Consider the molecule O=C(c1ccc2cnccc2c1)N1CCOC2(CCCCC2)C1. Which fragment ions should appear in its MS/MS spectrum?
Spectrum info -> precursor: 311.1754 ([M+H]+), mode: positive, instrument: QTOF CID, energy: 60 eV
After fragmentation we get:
Tall (above 30% of base peak) at m/z 129.058 130.065.
Medium (5-30%) at m/z 103.055 128.050 143.074 158.061 185.072.
Short (below 5%) at m/z 77.039 102.047 142.065 155.061 156.081 169.077 171.093 173.073 197.072 311.177.
Collision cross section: 182.7
